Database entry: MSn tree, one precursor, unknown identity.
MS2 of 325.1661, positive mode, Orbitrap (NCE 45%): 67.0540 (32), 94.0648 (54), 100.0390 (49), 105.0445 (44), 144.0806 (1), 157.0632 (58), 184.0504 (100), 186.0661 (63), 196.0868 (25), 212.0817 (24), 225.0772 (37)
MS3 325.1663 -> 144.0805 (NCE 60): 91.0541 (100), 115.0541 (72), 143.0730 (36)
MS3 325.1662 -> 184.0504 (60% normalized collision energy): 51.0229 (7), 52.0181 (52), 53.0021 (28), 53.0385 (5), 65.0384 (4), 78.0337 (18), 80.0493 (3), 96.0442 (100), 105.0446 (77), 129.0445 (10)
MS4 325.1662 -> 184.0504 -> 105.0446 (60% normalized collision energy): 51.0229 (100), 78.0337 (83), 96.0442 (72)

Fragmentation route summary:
C18H21N4O2+ -(C8H15NO)-> C10H6N3O+
Question: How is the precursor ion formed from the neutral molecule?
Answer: [M+H]+
Question: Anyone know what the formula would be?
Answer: C18H20N4O2
Question: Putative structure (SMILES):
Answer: O=C(c1cnc(-c2ccccn2)nc1)N(CC1CCOC1)C1CC1
